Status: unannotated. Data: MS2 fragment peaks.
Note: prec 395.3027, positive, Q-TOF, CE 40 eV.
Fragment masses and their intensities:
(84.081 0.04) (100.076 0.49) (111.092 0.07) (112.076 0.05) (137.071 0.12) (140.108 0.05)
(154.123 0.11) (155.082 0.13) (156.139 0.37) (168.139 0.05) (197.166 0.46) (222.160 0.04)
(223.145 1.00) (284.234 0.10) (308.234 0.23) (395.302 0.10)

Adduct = [M+H]+
Neutral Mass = 394.2944
Precursor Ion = C21H39N4O3+
Fragments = 308.234 C17H30N3O2+, 223.145 C12H19N2O2+, 197.166 C11H21N2O+, 156.139 C9H18NO+, 155.082 C7H11N2O2+, 154.123 C9H16NO+, 137.071 C7H9N2O+, 100.076 C5H10NO+
Formula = C21H38N4O3
Groups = amide, tertiary amine, urea, piperidine, morpholine
Smiles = CC(C)C(CN1CCOCC1)NC(=O)C1CCCN(C(=O)NC2CCCC2)C1
Name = N1-cyclopentyl-N3-[3-methyl-1-(morpholin-4-yl)butan-2-yl]piperidine-1,3-dicarboxamide
